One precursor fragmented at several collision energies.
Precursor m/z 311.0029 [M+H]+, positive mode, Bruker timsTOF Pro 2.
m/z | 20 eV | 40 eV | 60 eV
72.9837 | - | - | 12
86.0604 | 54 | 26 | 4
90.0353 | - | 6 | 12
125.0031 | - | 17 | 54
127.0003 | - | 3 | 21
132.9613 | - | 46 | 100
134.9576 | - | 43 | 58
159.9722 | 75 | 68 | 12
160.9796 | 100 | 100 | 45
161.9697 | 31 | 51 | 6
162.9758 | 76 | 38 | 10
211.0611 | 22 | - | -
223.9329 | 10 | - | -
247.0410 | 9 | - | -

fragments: 159.9722 C6H4Cl2N+, 90.0353 C6H4N+, 86.0604 C4H8NO+
formula: C10H12Cl2N2O3S
smiles: O=S(=O)(Nc1ccc(Cl)c(Cl)c1)N1CCOCC1
